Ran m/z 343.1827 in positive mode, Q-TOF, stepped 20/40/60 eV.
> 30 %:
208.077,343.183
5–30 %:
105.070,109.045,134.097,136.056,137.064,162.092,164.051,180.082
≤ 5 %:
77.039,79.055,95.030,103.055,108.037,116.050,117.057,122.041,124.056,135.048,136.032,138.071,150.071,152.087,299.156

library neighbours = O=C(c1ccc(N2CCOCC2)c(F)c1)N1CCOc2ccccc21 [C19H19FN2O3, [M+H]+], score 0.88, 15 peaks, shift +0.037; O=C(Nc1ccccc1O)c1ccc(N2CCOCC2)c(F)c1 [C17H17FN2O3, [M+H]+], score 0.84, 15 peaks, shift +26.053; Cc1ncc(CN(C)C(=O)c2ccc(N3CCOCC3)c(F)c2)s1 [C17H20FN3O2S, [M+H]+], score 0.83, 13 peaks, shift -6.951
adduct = [M+H]+
candidate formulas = C12H22N8O4 (-2.9 ppm), C20H23FN2O2 (+3.1 ppm), C10H27N6O5P (-7.7 ppm); 43 CHNOPSFCl formulas within 10 ppm
formula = C20H23FN2O2
precursor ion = C20H24FN2O2+
fragments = 208.077 C11H11FNO2+, 180.082 C10H11FNO+, 164.051 C9H7FNO+, 137.064 C8H8FN+, 109.045 C7H6F+
diagnostic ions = 109.045 = fluorobenzyl, 77.039 = phenyl
groups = amide, aniline nitrogen, benzene ring, morpholine, aryl fluoride
smiles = CN(C(=O)c1ccc(N2CCOCC2)c(F)c1)c1cccc(C)c1C
name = N-(2,3-dimethylphenyl)-3-fluoro-N-methyl-4-(morpholin-4-yl)benzamide
